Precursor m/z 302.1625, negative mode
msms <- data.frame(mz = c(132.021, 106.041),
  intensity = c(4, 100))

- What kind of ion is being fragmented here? [M-H]-
- What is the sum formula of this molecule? C15H21N5O2
- Structure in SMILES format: C1CC(=O)NC1CNC(=O)Nc1cc(C#N)cn1C(C)(C)C
- Putative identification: 3-(1-tert-butyl-4-cyano-1H-pyrrol-2-yl)-1-[(5-oxopyrrolidin-2-yl)methyl]urea
- Which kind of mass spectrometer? Bruker timsTOF Pro 2
- Which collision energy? 60 eV
- CCS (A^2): 180.8
